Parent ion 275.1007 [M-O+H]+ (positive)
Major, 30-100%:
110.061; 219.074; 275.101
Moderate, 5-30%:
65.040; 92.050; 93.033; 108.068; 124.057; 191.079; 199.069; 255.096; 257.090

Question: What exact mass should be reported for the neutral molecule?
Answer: 290.0878
Question: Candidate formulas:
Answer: C12H13F3N2O3 (+1.8 ppm), C20H15Cl (+7.3 ppm), C12H16ClF5 (+7.8 ppm); 42 CHNOPSFCl formulas within 10 ppm
Question: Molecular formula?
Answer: C12H13F3N2O3
Question: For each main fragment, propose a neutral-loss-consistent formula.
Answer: 255.096 C12H13F2N2O2+, 219.074 C9H10F3N2O+, 191.079 C8H10F3N2+
Question: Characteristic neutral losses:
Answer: FH (hydrogen fluoride) to 255.096
Question: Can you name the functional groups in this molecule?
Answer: carboxylic acid; amide; aniline nitrogen; benzene ring; trifluoromethyl
Question: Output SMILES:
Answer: CC(C(=O)O)C(=O)Nc1cccc(NCC(F)(F)F)c1
Question: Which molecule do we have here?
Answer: 2-methyl-2-({3-[(2,2,2-trifluoroethyl)amino]phenyl}carbamoyl)acetic acid
Question: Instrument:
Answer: Bruker timsTOF Pro 2
Question: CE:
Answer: stepped 20/40/60 eV
Question: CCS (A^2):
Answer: 155.3
